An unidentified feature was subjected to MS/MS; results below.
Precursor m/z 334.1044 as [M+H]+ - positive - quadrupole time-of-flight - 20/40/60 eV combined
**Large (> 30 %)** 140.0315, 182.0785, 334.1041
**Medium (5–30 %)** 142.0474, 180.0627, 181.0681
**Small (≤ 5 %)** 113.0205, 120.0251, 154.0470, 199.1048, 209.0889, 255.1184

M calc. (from [M+H]+): 334.1044 - 1.0073 = 333.0971 Da
Considering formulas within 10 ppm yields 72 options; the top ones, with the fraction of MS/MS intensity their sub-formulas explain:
C9H16F4N5O2P -2.0 ppm, 100%
C13H20FN3O2S2 -2.9 ppm, 100%
C11H14F3N7S -3.7 ppm, 100%
C13H17F2N3O3S +3.8 ppm, 100%
Tie-break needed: C13H17F2N3O3S = C11H14F3N7S on fragment coverage. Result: C13H17F2N3O3S (+3.8 ppm, RDBE 6).
Interpreting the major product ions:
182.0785 C10H10F2N+, loss of C3H8N2O3S
180.0627 C10H8F2N+, loss of C3H10N2O3S
142.0474 C7H6F2N+, loss of C6H12N2O3S
140.0315 C7H4F2N+, loss of C6H14N2O3S
113.0205 C6H3F2+, loss of C7H15N3O3S
Give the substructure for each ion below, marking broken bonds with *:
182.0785 *C1CCN(c2ccc(F)cc2F)C1
180.0627 *C1CCN(c2ccc(F)cc2F)C1
113.0205 *c1ccc(F)cc1F
Formula C13H17F2N3O3S - structure CS(=O)(=O)NCC(=O)NC1CCN(c2ccc(F)cc2F)C1.
